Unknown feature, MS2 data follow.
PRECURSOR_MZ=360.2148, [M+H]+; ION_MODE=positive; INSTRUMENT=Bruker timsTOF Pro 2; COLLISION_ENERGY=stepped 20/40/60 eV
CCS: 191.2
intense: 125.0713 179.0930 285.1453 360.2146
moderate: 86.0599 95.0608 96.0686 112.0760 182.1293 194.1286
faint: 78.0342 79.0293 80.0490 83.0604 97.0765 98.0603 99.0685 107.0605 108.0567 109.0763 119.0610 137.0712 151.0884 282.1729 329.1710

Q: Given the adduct [M+H]+, what is the neutral mass? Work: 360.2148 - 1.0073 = 359.2075 Da.
Accurate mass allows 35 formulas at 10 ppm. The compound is C17H25N7O2 (+1.5 ppm, 9 rings plus double bonds).
Key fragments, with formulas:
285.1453 C14H17N6O+, loss of C3H9NO
182.1293 C9H16N3O+, loss of C8H10N4O
179.0930 C8H11N4O+, loss of C9H15N3O
125.0713 C6H9N2O+, loss of C11H17N5O
112.0760 C6H10NO+, loss of C11H16N6O
Identified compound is N-ethyl-6-({[(2S,3S)-4-methyl-3-(1-methyl-1H-pyrazol-5-yl)morpholin-2-yl]methyl}amino)pyridazine-3-carboxamide; C17H25N7O2; CCNC(=O)c1ccc(NCC2OCCN(C)C2c2ccnn2C)nn1
Stereoisomers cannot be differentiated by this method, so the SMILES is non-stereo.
